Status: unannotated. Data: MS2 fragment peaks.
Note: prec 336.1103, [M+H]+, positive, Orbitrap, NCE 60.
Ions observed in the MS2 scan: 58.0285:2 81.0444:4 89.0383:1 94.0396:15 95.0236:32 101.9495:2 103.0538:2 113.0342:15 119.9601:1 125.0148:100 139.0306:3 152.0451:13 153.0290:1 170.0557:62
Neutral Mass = 335.1037
Precursor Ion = C16H19ClN3O3+
Formula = C16H18ClN3O3
Rdbe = 9
Groups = carboxylic acid; amide; benzene ring; pyrazole; aryl chloride
Smiles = CC(C)(Cc1ccccc1Cl)NC(=O)Cn1ccc(C(=O)O)n1
